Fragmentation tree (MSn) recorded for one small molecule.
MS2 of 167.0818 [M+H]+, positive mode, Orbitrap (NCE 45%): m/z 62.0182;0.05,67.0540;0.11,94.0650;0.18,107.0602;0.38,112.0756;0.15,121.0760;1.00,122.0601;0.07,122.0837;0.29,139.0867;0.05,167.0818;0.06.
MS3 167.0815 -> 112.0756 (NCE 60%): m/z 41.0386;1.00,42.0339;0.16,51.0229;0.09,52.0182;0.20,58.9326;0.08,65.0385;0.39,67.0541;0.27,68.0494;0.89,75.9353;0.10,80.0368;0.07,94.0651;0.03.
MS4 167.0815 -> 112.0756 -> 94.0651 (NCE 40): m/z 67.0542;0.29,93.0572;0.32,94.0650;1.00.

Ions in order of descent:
C8H11N2O2+ -(C2HNO)-> C6H10NO+ -(H2O)-> C6H8N+
Which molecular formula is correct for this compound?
C8H10N2O2
Resolved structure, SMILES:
CC(C)(C(=O)O)c1cncnc1
What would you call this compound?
2-methyl-2-(pyrimidin-5-yl)propanoic acid
